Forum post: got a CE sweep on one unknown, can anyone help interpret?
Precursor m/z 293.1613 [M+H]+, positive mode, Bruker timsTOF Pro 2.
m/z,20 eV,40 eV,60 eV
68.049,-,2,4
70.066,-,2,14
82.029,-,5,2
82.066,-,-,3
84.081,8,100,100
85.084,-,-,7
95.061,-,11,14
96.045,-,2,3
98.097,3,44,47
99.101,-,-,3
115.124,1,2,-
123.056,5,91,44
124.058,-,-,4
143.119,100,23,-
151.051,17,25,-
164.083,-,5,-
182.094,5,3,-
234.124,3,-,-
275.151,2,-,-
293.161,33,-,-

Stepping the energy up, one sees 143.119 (C7H15N2O+) lose its lead to 84.081 (C5H10N+).
{"formula": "C14H20N4O3", "smiles": "Cc1nc(C(=O)N(C)C2CCCCNC2=O)c(=O)[nH]c1C", "name": "N,5,6-trimethyl-3-oxo-N-(2-oxoazepan-3-yl)-3,4-dihydropyrazine-2-carboxamide"}
